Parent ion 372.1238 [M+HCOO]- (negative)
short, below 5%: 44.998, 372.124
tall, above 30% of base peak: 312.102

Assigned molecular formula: C14H21N3O4S. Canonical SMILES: COc1ccc(S(N)(=O)=O)cc1C(=O)NC1CCN(C)CC1. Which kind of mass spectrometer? Orbitrap ID-X. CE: NCE 20%.
